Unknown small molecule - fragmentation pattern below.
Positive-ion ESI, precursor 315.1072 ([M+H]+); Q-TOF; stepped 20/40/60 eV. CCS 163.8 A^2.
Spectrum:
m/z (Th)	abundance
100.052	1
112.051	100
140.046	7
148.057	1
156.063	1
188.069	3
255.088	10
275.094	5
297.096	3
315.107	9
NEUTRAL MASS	314.0991
PRECURSOR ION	C13H14F3N4O2+
FRAGMENTS	297.096 C13H12F3N4O+, 275.094 C13H12FN4O2+, 255.088 C13H11N4O2+, 140.046 C5H6N3O2+, 112.051 C4H6N3O+
NEUTRAL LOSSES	H2O (water) to 297.096
FORMULA	C13H13F3N4O2
RDBE	8
GROUPS	amide, benzene ring, trifluoromethyl
SMILES	Cc1cccc(C(F)(F)F)c1NC(=O)Cn1ncn(C)c1=O
